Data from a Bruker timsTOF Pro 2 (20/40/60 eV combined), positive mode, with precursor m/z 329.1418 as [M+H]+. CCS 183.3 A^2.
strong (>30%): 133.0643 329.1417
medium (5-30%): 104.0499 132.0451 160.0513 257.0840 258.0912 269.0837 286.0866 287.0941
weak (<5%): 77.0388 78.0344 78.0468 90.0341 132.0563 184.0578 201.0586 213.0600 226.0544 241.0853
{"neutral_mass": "328.1336", "formula": "C17H17FN4O2", "precursor_ion": "C17H18FN4O2+", "fragments": "287.0941 C14H12FN4O2+; 286.0866 C14H11FN4O2+; 269.0837 C14H10FN4O+; 257.0840 C13H10FN4O+; 133.0643 C9H9O+", "neutral_losses": "C3H6 (propene) to 287.0941", "smiles": "CCCOc1cc(F)ccc1NC(=O)c1ccc2c(c1)nnn2C"}
